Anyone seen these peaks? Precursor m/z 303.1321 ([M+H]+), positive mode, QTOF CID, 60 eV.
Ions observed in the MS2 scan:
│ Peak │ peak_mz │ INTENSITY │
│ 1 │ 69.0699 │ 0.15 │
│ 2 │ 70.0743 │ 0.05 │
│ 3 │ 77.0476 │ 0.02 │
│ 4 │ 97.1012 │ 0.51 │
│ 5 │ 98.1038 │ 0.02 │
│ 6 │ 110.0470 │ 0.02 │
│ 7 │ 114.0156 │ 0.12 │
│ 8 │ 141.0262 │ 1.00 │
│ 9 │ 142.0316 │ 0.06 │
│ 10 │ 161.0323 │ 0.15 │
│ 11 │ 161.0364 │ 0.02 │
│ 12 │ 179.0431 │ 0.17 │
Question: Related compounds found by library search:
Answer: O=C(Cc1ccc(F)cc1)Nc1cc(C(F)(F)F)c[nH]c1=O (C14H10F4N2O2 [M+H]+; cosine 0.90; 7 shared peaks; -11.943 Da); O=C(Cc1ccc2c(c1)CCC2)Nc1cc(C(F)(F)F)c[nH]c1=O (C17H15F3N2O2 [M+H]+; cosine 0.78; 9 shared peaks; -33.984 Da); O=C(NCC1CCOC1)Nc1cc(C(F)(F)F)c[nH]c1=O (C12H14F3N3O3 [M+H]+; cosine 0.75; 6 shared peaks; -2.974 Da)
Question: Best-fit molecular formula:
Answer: C14H17F3N2O2
Question: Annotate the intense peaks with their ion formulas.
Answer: 179.0431 C6H6F3N2O+; 161.0323 C6H4F3N2+; 141.0262 C6H3F2N2+; 97.1012 C7H13+; 69.0699 C5H9+
Question: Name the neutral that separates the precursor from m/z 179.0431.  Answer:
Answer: C8H12O
Question: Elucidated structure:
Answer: O=C(Nc1cc(C(F)(F)F)c[nH]c1=O)C1CCCC(C)C1
